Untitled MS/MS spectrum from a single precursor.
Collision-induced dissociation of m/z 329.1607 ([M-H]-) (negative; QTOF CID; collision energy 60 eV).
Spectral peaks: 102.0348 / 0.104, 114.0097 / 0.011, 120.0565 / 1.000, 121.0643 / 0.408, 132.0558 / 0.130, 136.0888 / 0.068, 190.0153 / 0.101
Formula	C15H21F3N4O
Groups	amide, trifluoromethyl
Smiles	Cn1nnc2c1C(C(=O)NCC1(C(F)(F)F)CCCC1)CCC2
